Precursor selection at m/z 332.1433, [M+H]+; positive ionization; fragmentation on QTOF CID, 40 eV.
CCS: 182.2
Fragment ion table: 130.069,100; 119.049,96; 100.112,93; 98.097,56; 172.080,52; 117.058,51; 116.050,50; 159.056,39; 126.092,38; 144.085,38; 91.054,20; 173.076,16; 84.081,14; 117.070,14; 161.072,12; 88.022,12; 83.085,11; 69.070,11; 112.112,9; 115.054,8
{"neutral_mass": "331.1354", "formula": "C17H21N3O2S", "rdbe": "9", "smiles": "Cc1ccccc1-c1nnc(SCC(=O)N2CCC(C)CC2)o1"}
